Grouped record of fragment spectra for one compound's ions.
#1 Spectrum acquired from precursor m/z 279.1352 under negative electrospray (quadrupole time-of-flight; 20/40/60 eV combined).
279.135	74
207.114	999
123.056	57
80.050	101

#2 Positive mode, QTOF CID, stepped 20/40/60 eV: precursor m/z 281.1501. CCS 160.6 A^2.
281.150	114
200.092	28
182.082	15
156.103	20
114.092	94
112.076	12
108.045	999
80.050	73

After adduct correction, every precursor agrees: 280.1425 from 279.1352 as [M-H]-, 280.1428 from 281.1501 as [M+H]+.
Question: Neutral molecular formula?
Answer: C14H20N2O4
Question: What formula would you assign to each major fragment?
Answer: from the [M+H]+ precursor, 114.092 C6H12NO+, 108.045 C6H6NO+, 80.050 C5H6N+
Question: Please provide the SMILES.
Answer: Cn1cccc1C(=O)N(CCC(=O)O)CC1CCCO1
